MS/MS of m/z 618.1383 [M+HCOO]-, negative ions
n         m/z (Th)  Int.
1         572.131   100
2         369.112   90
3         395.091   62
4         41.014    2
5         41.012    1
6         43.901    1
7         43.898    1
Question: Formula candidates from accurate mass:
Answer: C31H23N7OS2 (-0.8 ppm), C25H22F3N7O4S (-0.9 ppm), C27H25F6NO4S (-1.3 ppm), C27H23ClF3N5O4 (+1.8 ppm); 343 CHNOPSFCl formulas within 5 ppm
Question: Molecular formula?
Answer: C25H22F3N7O4S
Question: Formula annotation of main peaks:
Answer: 572.131 C25H21F3N7O4S-
Question: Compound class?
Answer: Organonitrogen compounds / Amines
Question: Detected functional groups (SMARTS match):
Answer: aniline nitrogen, sulfonamide, urea, benzene ring, pyrimidine, trifluoromethyl
Question: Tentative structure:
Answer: CN(c1ccc(NC(=O)Nc2ccc(OC(F)(F)F)cc2)cc1)c1ccnc(Nc2cccc(S(N)(=O)=O)c2)n1
Question: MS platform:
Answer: Orbitrap ID-X
Question: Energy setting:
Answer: NCE 15%
